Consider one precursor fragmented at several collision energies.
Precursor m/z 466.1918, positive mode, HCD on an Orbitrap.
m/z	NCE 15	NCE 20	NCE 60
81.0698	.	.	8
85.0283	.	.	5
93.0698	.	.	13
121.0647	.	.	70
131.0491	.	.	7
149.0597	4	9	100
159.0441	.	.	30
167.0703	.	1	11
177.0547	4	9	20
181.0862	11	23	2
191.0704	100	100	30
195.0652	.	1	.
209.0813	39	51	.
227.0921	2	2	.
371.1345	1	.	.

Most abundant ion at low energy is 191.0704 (C11H11O3+); at high energy it is 149.0597 (C9H9O2+).
ADDUCT: [M+NH4]+
FRAGMENTS: 209.0813 C11H13O4+, 191.0704 C11H11O3+, 181.0862 C10H13O3+, 177.0547 C10H9O3+, 167.0703 C9H11O3+, 159.0441 C10H7O2+, 149.0597 C9H9O2+, 121.0647 C8H9O+
FORMULA: C19H28O12
CLASS: Prenol lipids / Terpene glycosides
NP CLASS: Terpenoids; Monoterpenoids
SMILES: COC(=O)C1=COC(OC2OC(CO)C(O)C(O)C2O)C2C1C(O)CC2(C)OC(C)=O
NAME: 8-O-Acetyl shanzhiside methyl ester
